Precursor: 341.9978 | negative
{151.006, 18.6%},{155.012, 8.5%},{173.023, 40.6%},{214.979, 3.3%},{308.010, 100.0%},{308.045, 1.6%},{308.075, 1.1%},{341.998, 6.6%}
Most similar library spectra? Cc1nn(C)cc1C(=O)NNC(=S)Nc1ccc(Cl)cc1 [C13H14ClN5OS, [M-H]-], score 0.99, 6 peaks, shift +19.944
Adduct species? [M-H]-
Identify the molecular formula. C12H11Cl2N5OS
How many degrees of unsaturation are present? 9
What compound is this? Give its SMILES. Clc1cccc(NC(=S)NNC(=O)c2nn(C)cc2Cl)c1
MS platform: Orbitrap ID-X
CE: 20% (normalized)
